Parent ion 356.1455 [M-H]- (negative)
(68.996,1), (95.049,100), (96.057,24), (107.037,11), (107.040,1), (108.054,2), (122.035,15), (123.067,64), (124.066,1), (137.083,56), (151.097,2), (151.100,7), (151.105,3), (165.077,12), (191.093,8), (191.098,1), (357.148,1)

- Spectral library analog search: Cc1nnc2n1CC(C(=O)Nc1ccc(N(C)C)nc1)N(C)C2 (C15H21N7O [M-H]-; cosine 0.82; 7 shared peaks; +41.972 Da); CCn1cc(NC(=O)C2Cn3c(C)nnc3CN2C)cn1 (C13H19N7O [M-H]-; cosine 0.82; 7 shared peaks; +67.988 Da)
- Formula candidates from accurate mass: C24H20FNO (-0.3 ppm), C14H18F3N7O (+0.8 ppm), C14H24ClN7S (+7.1 ppm), C13H28FN3O3S2 (-7.9 ppm), C10H25Cl2N9O (-8.8 ppm); 65 CHNOPSFCl formulas within 10 ppm
- Which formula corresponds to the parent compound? C14H18F3N7O
- Write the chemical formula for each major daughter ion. 165.077 C7H9N4O-, 137.083 C6H9N4-, 123.067 C5H7N4-, 122.035 C5H4N3O-, 96.057 C4H6N3-
- double_bond_equivalents: 8
- Enter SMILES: Cc1cc(NC(=O)C2Cn3c(C)nnc3CN2C)nn1CC(F)(F)F
- MS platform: Bruker timsTOF Pro 2
- Which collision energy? 40 eV
- Collision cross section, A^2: 187.0
